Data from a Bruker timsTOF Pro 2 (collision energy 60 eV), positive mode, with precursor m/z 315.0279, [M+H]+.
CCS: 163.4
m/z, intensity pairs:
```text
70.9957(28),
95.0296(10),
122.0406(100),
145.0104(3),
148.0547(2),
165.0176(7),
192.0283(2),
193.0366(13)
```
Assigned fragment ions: 145.0104 C9H5S+, 95.0296 C6H4F+
Which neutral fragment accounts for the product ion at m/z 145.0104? C3H7FN2O3S
Chemical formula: C12H11FN2O3S2
Structure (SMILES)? c1(F)ccc(-c2nc(CS(=O)(=O)CC(N)=O)cs2)cc1
